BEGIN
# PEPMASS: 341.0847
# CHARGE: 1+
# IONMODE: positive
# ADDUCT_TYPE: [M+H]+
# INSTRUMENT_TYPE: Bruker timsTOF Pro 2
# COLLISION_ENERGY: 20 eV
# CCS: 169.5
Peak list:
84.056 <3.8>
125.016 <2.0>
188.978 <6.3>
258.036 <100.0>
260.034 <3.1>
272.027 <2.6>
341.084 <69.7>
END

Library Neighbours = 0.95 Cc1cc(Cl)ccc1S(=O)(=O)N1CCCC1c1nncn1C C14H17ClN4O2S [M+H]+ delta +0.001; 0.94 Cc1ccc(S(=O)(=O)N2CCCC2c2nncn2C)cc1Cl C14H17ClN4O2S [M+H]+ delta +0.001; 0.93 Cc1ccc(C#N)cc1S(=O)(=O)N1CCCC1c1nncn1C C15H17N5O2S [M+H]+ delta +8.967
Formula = C14H17ClN4O2S
Precursor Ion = C14H18ClN4O2S+
Groups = sulfonamide, benzene ring, pyrrolidine, aryl chloride
Smiles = c1ccc(C)c(S(=O)(=O)N2CCCC2c2nncn2C)c1Cl
